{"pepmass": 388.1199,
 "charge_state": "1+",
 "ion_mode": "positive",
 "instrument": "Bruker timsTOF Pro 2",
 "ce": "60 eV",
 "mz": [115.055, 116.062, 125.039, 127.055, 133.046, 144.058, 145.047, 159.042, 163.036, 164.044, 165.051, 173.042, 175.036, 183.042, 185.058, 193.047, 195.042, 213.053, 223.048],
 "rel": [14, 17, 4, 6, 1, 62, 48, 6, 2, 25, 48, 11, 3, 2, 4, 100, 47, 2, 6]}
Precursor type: [M+H]+. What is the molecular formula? C18H20F3NO3S. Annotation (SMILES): O=C(C1CC1c1ccccc1C(F)(F)F)N(C1CC1)C1CCS(=O)(=O)C1. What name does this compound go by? N-cyclopropyl-N-(1,1-dioxo-1lambda6-thiolan-3-yl)-2-[2-(trifluoromethyl)phenyl]cyclopropane-1-carboxamide.
